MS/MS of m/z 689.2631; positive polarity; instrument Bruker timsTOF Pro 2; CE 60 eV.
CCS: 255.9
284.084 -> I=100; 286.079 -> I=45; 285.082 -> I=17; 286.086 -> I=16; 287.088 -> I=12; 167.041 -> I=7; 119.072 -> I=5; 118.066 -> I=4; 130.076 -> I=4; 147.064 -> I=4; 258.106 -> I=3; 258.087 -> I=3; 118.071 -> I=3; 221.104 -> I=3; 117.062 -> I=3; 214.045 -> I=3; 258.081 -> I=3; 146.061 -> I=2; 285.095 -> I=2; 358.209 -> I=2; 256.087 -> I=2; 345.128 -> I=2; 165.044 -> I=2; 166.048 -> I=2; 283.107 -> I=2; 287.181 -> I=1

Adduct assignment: [2M+H]+
Which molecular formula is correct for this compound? C19H21ClN2O2
Report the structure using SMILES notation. O=C(NCCO)c1cccc(NC2CC(c3ccccc3Cl)C2)c1
